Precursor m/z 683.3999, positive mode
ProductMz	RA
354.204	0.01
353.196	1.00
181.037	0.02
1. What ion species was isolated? [2M+Na]+
2. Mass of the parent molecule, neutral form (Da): 330.2056
3. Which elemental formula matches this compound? C18H26N4O2
4. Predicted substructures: amide; tertiary amine; benzene ring; morpholine; pyrazole
5. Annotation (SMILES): CN(CCN1CCOC(C)(C)C1)C(=O)Cn1cc2ccccc2n1
6. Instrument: Bruker timsTOF Pro 2
7. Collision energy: stepped 20/40/60 eV
